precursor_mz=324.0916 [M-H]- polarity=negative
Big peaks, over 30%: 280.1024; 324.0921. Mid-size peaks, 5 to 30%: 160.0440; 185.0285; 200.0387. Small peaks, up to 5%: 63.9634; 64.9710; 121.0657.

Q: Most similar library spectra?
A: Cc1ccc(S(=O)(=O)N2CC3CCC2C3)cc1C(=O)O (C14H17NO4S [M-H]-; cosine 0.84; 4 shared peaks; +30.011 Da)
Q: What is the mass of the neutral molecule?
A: 325.0984
Q: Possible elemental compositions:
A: C14H17FN3O3P (-0.9 ppm), C15H19NO5S (+1.5 ppm), C18H16ClN3O (+2.1 ppm), C8H19F3N3O5P (-7.9 ppm), C8H19F4N5S2 (-9.0 ppm); 58 CHNOPSFCl formulas within 10 ppm
Q: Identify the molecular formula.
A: C15H19NO5S
Q: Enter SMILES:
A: C(OC)c1cc(C(=O)O)cc(S(=O)(=O)N2CC=C(C)CC2)c1
Q: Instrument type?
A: Bruker timsTOF Pro 2
Q: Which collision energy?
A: 20/40/60 eV combined
Q: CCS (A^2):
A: 178.0
